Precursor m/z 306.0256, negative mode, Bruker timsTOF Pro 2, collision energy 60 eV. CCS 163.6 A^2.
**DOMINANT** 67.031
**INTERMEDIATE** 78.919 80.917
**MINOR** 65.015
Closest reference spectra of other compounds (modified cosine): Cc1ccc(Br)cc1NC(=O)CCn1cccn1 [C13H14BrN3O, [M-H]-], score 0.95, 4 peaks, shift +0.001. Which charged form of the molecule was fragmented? [M-H]-. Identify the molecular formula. C13H14BrN3O. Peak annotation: 78.919 Br-, 67.031 C3H3N2-. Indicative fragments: 78.919 = bromide. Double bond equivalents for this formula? 8. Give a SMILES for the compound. Cc1cc(Br)ccc1NC(=O)CCn1cccn1.
